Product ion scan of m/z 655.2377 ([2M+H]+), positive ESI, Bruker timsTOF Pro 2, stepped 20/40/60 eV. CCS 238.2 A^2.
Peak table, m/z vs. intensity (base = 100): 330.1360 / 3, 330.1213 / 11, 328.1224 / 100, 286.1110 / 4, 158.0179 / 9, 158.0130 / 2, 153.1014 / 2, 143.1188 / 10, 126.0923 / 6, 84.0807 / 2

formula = C15H19ClFN3O2
smiles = CC(=O)N1CCC(NC(=O)CNc2ccc(Cl)c(F)c2)CC1
